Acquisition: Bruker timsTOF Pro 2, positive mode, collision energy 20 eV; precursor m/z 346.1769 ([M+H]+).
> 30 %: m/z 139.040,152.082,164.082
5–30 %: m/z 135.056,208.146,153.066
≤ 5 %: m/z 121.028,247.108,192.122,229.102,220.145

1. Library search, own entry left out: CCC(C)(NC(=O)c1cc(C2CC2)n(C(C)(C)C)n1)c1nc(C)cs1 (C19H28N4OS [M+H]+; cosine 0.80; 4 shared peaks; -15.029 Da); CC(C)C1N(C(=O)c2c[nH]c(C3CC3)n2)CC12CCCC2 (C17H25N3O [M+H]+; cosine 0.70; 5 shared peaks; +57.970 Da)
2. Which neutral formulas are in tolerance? C18H23N3O4 (+2.2 ppm), C9H22F3N9S (+7.3 ppm), C11H28N3O7P (+9.1 ppm); 47 CHNOPSFCl formulas within 10 ppm
3. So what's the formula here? C18H23N3O4
4. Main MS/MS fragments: 208.146 C11H18N3O+; 164.082 C8H10N3O+; 152.082 C7H10N3O+; 139.040 C7H7O3+; 135.056 C7H7N2O+
5. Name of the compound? 5-{[(1-tert-butyl-5-cyclopropyl-1H-pyrazol-3-yl)formamido]methyl}-2-methylfuran-3-carboxylic acid
6. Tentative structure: C(=O)(O)c1cc(CNC(=O)c2cc(C3CC3)n(C(C)(C)C)n2)oc1C
